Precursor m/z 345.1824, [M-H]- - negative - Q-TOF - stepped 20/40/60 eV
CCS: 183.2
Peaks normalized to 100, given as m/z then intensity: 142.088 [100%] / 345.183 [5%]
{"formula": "C19H26N2O4", "smiles": "CC1CC(C(=O)O)CN(C(=O)NCc2ccccc2OCC2CC2)C1"}
